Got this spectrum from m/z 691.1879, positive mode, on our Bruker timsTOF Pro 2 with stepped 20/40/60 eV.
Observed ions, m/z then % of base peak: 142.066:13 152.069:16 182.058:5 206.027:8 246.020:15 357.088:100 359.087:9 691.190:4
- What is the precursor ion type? [2M+Na]+
- Monoisotopic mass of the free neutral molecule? 334.0987
- Which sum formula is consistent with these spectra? C16H18N2O4S
- Structure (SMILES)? CC1(C(=O)O)CCCN1S(=O)(=O)Cc1cccc2cccnc12
